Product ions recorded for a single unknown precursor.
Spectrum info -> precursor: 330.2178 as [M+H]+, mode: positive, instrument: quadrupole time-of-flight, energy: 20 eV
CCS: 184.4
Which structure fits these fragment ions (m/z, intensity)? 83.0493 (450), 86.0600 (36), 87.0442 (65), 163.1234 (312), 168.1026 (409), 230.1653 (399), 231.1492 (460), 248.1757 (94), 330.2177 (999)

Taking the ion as [M+H]+, the neutral mass is 330.2178 - 1.0073 = 329.2105 Da.
My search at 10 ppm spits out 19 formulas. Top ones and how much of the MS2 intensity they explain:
C19H27N3O2 +0.6 ppm, 100%
C17H32NO3P -4.4 ppm, 100%
C18H32ClNO2 -5.0 ppm, 86%
C12H24FN9O +5.3 ppm, 100%
Fragment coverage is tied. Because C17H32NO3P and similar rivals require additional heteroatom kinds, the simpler C19H27N3O2 is chosen (+0.6 ppm; RDBE 8).
Main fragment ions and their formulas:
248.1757 C14H22N3O+, loss of C5H6O
231.1492 C14H19N2O+, loss of C5H9NO
230.1653 C14H20N3+, loss of C5H8O2
168.1026 C9H14NO2+, loss of C10H14N2
163.1234 C10H15N2+, loss of C9H13NO2
86.0600 C4H8NO+, loss of C15H20N2O
83.0493 C5H7O+, loss of C14H21N3O
Explained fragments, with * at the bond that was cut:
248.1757 *NCCCC(=O)N1CCN(c2ccccc2)CC1
231.1492 *CCCC(=O)N1CCN(c2ccccc2)CC1
168.1026 *C(=O)CCCNC(=O)C1CC1C
163.1234 *N1CCN(c2ccccc2)CC1
Assigned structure CC1CC1C(=O)NCCCC(=O)N1CCN(c2ccccc2)CC1; molecular formula C19H27N3O2.
